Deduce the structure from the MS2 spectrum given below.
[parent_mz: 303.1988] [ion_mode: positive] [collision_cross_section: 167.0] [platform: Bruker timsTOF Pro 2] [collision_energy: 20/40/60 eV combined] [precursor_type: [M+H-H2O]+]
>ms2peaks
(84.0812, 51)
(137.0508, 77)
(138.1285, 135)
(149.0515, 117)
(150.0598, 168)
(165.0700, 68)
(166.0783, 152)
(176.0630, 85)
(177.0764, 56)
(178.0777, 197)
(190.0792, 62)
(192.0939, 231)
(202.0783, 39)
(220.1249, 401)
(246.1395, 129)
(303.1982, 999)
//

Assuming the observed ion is [M+H-H2O]+, M is 303.1988 + 17.0033 = 320.2021 Da.
At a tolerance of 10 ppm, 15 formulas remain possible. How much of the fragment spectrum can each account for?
C15H30FN2O2P -2.5 ppm, 26%
C17H25FN4O +2.7 ppm, 94%
C16H30ClFN2O -3.1 ppm, 37%
C12H28N6O2S +8.3 ppm, 75%
Alternative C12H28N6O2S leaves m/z 150.0598 unexplained; C17H25FN4O annotates it as C8H7FN2+.
The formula C17H25FN4O best accounts for the observed fragments, at +2.7 ppm and RDBE 7.
Annotated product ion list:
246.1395 C14H17FN3+, loss of C3H7N
220.1249 C12H15FN3+, loss of C5H9N
192.0939 C10H11FN3+, loss of C7H13N
178.0777 C9H9FN3+, loss of C8H15N
166.0783 C8H9FN3+, loss of C9H15N
150.0598 C8H7FN2+, loss of C9H17N2
138.1285 C9H16N+, loss of C8H8FN3
Output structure n1c(N2CCN(CC(C)O)C(CC)C2)n(C)c2cc(F)ccc12, formula C17H25FN4O.
